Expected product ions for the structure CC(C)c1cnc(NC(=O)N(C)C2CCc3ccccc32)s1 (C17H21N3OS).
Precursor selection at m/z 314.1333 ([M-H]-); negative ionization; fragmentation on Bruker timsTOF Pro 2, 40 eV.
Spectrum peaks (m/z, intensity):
large, > 30 %: [141.048 / 214.099]
medium, 5–30 %: [97.994 / 125.017 / 140.041 / 140.050 / 152.005 / 157.076]
CCS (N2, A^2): 186.0
